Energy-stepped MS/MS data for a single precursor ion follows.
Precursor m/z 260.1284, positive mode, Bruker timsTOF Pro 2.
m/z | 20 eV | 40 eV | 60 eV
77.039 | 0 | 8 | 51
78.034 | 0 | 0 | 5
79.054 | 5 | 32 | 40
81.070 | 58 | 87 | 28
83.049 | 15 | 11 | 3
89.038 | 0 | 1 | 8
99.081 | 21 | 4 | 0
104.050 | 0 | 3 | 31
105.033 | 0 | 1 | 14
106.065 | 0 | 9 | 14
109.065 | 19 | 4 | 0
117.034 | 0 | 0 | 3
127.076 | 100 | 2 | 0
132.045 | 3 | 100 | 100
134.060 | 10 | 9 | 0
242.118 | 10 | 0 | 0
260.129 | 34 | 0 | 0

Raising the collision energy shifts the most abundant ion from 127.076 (C7H11O2+) to 132.045 (C8H6NO+).
Which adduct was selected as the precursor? [M+H]+
Formula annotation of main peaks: 132.045 C8H6NO+, 127.076 C7H11O2+, 109.065 C7H9O+, 106.065 C7H8N+, 104.050 C7H6N+, 99.081 C6H11O+, 83.049 C5H7O+, 81.070 C6H9+
MolecularFormula: C15H17NO3
Give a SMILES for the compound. O=C(Nc1ccc2ccoc2c1)C1CCCOCC1
